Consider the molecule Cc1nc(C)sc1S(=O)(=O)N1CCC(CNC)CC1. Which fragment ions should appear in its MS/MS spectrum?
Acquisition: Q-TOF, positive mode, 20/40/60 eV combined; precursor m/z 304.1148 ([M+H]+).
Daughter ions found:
strong (>30%): 273.074 [C11H17N2O2S2+] 175.984 [C5H6NO2S2+]
medium (5-30%): 304.116 [C12H22N3O2S2+] 112.022 [C5H6NS+] 98.097 [C6H12N+] 70.995
weak (<5%): 168.085 84.081 [C5H10N+]
CCS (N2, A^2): 167.6
